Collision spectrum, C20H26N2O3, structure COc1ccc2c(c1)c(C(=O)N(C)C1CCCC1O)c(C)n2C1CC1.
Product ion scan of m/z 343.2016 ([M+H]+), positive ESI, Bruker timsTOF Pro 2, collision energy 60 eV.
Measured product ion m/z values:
(228.102, 12%) [C14H14NO2+] (213.079, 9%) [C13H11NO2+] (187.063, 55%) [C11H9NO2+] (185.083, 5%) [C12H11NO+] (172.040, 100%) (170.061, 5%) [C11H8NO+] (157.089, 16%) [C11H11N+] (156.081, 7%) [C11H10N+] (144.045, 8%) (142.066, 3%) [C10H8N+] (116.050, 6%) (96.081, 12%) [C6H10N+]
Collision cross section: 184.0
